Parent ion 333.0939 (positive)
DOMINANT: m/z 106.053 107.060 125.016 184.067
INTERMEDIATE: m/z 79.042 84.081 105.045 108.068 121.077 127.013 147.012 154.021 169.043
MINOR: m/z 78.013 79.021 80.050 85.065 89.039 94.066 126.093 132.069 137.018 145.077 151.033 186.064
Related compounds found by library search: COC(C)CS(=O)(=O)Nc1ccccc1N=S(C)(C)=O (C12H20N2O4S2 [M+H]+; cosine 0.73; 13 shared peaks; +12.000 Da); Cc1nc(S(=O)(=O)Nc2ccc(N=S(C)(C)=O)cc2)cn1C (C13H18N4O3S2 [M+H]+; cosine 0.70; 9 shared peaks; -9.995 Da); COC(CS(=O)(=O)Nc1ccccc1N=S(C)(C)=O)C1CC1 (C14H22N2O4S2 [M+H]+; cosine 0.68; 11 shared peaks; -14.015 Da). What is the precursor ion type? [M+H]+. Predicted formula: C13H20N2O4S2. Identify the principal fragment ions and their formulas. 184.067 C8H12N2OS+, 169.043 C7H9N2OS+, 151.033 C7H7N2S+, 147.012 C5H7O3S+, 79.021 C2H7OS+. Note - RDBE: 5. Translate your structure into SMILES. CS(C)(=O)=Nc1ccccc1NS(=O)(=O)CC1CCCO1. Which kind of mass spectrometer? Bruker timsTOF Pro 2. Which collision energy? 40 eV. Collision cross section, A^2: 169.0.
